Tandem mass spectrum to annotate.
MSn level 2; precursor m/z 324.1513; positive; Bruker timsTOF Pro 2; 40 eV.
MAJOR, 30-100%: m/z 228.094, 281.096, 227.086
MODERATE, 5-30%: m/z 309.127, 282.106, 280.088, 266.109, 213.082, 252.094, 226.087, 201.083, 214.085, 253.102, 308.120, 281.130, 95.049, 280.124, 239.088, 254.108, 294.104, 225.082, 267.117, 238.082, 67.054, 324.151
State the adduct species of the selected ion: [M+H]+
Give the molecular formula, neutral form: C19H18FN3O
What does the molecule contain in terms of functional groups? amide; benzene ring; aryl fluoride; alkyne
Structure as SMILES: CC(C)C#CC(=O)N1CCc2nnc(-c3cccc(F)c3)cc2C1
Which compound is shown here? 1-[3-(3-fluorophenyl)-5H,6H,7H,8H-pyrido[4,3-c]pyridazin-6-yl]-4-methylpent-2-yn-1-one
